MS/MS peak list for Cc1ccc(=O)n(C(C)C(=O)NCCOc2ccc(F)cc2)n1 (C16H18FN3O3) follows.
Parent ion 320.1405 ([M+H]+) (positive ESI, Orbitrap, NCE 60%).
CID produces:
68.049 2
91.054 10
96.044 3
109.076 2
111.055 10
137.071 100
